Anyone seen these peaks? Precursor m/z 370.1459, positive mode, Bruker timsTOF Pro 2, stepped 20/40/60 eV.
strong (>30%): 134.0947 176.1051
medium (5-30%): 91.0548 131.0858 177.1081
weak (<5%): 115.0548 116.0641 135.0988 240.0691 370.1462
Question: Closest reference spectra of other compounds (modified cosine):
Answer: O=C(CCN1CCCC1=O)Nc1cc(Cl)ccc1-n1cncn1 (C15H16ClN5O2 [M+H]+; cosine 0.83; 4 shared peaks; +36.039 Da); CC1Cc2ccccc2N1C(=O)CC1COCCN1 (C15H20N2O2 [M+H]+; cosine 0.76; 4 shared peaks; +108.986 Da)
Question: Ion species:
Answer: [M+Na]+
Question: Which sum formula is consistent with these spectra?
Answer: C19H25NO3S
Question: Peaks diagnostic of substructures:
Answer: 91.0548 = benzyl/tropylium
Question: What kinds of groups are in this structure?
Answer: amide; sulfone; benzene ring
Question: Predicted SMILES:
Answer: N(C(=O)CS(=O)(=O)C1CCCc2ccccc21)C(C1CC1)C1CC1
